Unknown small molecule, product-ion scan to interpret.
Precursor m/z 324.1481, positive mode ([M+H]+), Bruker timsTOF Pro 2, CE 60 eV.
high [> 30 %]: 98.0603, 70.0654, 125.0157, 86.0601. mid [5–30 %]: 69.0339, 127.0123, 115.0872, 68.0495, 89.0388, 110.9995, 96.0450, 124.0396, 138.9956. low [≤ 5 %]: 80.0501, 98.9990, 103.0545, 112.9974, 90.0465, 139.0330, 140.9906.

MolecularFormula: C16H22ClN3O2. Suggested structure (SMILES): CC(C)(CNC(=O)N1CCC(C(N)=O)C1)c1ccccc1Cl. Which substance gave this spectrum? N1-[2-(2-chlorophenyl)-2-methylpropyl]pyrrolidine-1,3-dicarboxamide.
